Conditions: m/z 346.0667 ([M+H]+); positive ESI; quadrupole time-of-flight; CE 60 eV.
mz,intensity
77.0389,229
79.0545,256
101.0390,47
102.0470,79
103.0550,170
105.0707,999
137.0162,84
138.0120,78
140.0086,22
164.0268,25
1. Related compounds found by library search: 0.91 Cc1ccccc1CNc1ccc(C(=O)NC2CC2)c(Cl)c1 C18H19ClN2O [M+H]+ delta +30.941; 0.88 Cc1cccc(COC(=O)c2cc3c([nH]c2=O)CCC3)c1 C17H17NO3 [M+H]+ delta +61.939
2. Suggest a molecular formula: C18H16ClNO2S
3. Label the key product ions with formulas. 105.0707 C8H9+, 103.0550 C8H7+, 79.0545 C6H7+, 77.0389 C6H5+
4. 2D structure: Cc1ccc(CS(=O)Cc2coc(-c3ccccc3Cl)n2)cc1
